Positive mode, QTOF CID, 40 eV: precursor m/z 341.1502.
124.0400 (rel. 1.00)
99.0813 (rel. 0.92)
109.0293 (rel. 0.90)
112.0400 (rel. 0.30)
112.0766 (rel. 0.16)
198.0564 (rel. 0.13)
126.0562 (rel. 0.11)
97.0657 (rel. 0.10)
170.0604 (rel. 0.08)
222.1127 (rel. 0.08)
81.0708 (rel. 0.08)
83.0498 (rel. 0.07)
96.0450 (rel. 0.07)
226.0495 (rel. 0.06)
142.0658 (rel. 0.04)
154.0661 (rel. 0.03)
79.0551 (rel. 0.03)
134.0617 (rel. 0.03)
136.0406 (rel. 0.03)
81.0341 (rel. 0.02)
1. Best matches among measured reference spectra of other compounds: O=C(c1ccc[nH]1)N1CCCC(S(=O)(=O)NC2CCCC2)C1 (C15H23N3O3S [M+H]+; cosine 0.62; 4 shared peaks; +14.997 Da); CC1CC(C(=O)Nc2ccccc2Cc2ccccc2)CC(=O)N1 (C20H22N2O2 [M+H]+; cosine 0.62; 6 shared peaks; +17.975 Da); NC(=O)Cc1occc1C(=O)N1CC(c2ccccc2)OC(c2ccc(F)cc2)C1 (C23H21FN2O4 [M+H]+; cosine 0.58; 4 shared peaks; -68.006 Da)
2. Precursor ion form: [M+H]+
3. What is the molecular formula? C19H20N2O4
4. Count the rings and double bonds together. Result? 11
5. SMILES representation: CC(NC(=O)c1occc1COc1cccc(C#N)c1)C1CCCO1
